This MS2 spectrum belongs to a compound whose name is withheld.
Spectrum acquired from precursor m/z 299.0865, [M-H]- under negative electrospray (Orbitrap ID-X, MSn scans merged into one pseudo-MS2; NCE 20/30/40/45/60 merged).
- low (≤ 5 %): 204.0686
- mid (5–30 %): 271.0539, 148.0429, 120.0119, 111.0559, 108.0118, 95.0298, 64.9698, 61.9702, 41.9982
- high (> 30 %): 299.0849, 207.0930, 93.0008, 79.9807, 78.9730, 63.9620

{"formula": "C13H17FN2O3S", "name": "N-[1-(4-FLUOROBENZOYL)PYRROLIDIN-3-YL]ETHANE-1-SULFONAMIDE", "smiles": "CCS(=O)(=O)NC1CCN(C(=O)c2ccc(F)cc2)C1"}
